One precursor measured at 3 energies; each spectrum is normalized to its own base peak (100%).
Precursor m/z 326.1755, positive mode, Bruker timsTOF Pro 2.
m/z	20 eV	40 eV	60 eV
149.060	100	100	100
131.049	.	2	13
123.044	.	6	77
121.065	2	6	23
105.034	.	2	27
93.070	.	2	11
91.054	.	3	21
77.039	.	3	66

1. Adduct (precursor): [M+H]+
2. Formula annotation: C20H23NO3
3. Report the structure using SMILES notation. c1ccc(C2OCCC2CNCc2ccc3c(c2)OCCO3)cc1
